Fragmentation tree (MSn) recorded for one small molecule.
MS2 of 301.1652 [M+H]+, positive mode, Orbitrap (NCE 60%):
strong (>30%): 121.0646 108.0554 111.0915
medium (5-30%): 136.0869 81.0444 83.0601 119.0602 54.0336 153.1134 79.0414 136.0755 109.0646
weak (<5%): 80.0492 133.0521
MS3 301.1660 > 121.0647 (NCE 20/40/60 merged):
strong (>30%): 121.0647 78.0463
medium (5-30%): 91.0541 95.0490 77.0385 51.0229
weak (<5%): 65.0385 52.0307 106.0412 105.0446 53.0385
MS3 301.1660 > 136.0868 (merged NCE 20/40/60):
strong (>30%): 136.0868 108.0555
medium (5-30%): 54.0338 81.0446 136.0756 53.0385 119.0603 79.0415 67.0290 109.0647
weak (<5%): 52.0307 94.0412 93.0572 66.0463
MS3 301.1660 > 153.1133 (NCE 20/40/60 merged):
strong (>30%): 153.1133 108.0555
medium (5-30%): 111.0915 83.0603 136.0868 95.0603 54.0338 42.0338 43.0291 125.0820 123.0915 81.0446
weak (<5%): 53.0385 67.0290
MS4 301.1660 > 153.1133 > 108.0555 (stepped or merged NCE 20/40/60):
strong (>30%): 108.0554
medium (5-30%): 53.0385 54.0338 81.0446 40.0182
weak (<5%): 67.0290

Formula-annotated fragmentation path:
C16H21N4O2+ -(C8H12N4O)-> C8H9O+
C16H21N4O2+ -(C9H11NO2)-> C7H10N3+
C16H21N4O2+ -(C9H8O2)-> C7H13N4+ -(C2H7N)-> C5H6N3+
FORMULA: C16H20N4O2
SMILES: CCn1ncc(C=NNC(=O)Cc2ccc(OC)cc2)c1C
